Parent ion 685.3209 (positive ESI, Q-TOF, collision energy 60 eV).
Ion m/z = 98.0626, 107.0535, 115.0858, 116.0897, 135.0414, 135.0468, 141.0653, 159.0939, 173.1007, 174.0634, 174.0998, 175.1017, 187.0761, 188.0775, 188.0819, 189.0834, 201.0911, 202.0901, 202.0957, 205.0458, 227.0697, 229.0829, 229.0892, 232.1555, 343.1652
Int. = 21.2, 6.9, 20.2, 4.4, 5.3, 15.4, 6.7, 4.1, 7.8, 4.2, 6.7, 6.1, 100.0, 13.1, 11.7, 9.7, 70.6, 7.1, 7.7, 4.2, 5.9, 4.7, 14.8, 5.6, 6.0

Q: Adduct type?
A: [2M+H]+
Q: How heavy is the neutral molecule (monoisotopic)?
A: 342.1580
Q: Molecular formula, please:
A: C19H22N2O4
Q: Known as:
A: 1-{3-[5-(4-methoxyphenyl)furan-2-yl]propanoyl}pyrrolidine-3-carboxamide
Q: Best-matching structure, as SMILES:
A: COc1ccc(-c2ccc(CCC(=O)N3CCC(C(N)=O)C3)o2)cc1
